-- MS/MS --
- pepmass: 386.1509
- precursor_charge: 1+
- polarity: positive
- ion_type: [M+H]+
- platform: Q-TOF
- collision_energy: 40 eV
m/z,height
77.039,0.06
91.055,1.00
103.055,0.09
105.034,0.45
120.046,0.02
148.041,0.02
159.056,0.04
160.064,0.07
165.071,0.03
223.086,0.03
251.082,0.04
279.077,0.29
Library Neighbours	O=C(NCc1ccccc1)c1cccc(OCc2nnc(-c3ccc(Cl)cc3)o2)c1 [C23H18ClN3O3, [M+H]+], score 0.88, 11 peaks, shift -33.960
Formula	C23H19N3O3
Fragments	279.077 C16H11N2O3+; 251.082 C15H11N2O2+; 160.064 C9H8N2O+; 159.056 C9H7N2O+; 105.034 C7H5O+; 91.055 C7H7+; 77.039 C6H5+
Name	N-benzyl-3-[(5-phenyl-1,3,4-oxadiazol-2-yl)methoxy]benzamide
Smiles	O=C(NCc1ccccc1)c1cccc(OCc2nnc(-c3ccccc3)o2)c1
